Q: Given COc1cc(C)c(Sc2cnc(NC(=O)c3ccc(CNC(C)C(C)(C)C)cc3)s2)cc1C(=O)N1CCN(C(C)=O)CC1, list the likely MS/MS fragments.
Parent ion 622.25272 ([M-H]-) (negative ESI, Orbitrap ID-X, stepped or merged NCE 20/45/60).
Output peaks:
81.97527; 3% = C3NS- / 95.97830; 46% = C3N2S- / 291.07979; 55% = C14H15N2O3S- / 292.08763; 100% / 307.11112; 29% = C15H19N2O3S- / 314.13192; 35% / 622.25039; 49% = C32H40N5O4S2-
